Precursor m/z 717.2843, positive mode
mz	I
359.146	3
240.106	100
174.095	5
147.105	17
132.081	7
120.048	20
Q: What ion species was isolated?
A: [2M+H]+
Q: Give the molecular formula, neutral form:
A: C16H26N2O3S2
Q: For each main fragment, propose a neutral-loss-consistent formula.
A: 240.106 C12H18NO2S+, 147.105 C10H13N+, 120.048 C4H10NOS+
Q: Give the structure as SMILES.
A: CCS(=O)(=O)c1ccc(NCC(C)(C)N2CCS(=O)CC2)cc1
Q: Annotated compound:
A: 4-(1-{[4-(ethanesulfonyl)phenyl]amino}-2-methylpropan-2-yl)-1lambda4-thiomorpholin-1-one
Q: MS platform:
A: Bruker timsTOF Pro 2
Q: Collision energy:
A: 60 eV
Q: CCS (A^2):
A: 249.2
